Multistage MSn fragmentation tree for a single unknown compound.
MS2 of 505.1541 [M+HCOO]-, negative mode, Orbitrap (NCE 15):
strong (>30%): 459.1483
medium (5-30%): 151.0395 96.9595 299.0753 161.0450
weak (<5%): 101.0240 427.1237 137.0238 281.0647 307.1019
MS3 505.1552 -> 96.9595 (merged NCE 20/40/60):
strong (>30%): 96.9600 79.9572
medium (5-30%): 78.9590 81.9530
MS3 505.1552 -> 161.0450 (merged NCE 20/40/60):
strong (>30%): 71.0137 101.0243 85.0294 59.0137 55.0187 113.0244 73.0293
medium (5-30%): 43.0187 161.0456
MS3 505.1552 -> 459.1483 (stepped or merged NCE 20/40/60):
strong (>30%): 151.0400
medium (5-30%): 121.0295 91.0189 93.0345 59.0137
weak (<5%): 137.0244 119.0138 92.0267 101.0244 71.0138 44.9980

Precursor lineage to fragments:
C21H29O14- -(C15H20O9)-> C6H9O5-
C21H29O14- -(CH2O2)-> C20H27O12-
Question: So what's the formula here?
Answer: C20H28O12
Question: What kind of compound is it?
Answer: Organic oxygen compounds > Organooxygen compounds > Carbohydrates and carbohydrate conjugates
Question: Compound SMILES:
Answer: O=C(OC)c1ccccc1OC1OC(CO)C(O)C(O)C1OC1OC(C)C(O)C(O)C1O
